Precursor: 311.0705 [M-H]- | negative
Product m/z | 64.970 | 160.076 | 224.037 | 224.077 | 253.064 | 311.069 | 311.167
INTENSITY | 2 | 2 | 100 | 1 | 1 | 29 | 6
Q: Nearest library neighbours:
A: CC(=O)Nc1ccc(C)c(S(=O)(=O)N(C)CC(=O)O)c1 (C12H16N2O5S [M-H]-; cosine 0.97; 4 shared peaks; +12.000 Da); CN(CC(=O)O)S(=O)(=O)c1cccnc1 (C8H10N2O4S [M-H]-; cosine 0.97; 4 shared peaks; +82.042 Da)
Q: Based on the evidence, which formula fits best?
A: C13H16N2O5S
Q: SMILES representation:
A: CC(=O)N1CCc2ccc(S(=O)(=O)N(C)CC(=O)O)cc21
Q: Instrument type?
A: Orbitrap ID-X
Q: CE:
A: NCE 20
